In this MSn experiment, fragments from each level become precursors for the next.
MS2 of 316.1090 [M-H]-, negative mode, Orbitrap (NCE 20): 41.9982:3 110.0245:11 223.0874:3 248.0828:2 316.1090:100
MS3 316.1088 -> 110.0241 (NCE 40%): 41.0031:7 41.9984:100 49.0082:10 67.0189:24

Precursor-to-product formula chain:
C19H14N3O2- -(C14H10N2)-> C5H4NO2-
formula	C19H15N3O2
smiles	O=C(NC(c1ccccc1)c1nc2ccccc2[nH]1)c1ccco1
